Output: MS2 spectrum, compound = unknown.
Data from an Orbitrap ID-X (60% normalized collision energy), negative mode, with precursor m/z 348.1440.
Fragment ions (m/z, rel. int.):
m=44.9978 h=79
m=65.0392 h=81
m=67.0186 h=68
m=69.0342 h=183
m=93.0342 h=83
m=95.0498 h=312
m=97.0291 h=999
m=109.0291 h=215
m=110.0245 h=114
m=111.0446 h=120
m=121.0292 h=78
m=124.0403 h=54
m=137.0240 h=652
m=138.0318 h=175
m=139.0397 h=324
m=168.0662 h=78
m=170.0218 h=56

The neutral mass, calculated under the [M+HCOO]- assumption, is 348.1440 - 44.9982 = 303.1458 Da.
Elemental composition C17H21NO4 (-4.2 ppm, RDBE 8), picked from 12 formulas within 5 ppm.
Working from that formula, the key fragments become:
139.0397 C7H7O3-, loss of C11H15NO3
137.0240 C7H5O3-, loss of C11H17NO3
109.0291 C6H5O2-, loss of C12H17NO4
95.0498 C6H7O-, loss of C12H15NO5
69.0342 C4H5O-, loss of C14H17NO5
Candidate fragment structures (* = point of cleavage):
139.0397 *C(O)c1cc(O)cc(O)c1
137.0240 *C(O)c1cc(O)cc(O)c1
109.0291 *c1cc(O)cc(O)c1
95.0498 *c1ccc(O)cc1
Into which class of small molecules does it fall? Phenethylamines
Best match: fenoterol (C17H21NO4), SMILES CC(Cc1ccc(O)cc1)NCC(O)c1cc(O)cc(O)c1
